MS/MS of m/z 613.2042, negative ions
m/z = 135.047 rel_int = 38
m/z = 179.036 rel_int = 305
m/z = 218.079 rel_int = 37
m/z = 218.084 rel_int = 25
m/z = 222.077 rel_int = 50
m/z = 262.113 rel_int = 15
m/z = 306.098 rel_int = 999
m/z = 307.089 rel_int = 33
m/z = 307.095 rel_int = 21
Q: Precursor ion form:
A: [2M-H]-
Q: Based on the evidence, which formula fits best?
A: C15H17NO6
Q: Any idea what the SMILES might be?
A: O=C(O)CC1CN(C(=O)c2cccc3c2OCCO3)CCO1
Q: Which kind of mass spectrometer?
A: Bruker timsTOF Pro 2
Q: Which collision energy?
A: 40 eV
Q: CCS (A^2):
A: 233.4
